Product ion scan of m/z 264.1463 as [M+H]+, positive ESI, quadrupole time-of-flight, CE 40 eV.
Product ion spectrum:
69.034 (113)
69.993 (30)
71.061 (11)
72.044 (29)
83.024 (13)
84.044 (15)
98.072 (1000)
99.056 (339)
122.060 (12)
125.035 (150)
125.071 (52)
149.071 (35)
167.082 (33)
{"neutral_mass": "263.1382", "precursor_ion": "C12H18N5O2+", "fragments": "167.082 C8H11N2O2+, 149.071 C8H9N2O+, 125.071 C6H9N2O+, 125.035 C5H5N2O2+, 99.056 C4H7N2O+, 98.072 C4H8N3+, 69.034 C4H5O+", "formula": "C12H17N5O2", "rdbe": "7", "groups": "amide", "smiles": "Cc1nc(C)n(C(C)CC(=O)Nc2cc(C)on2)n1"}
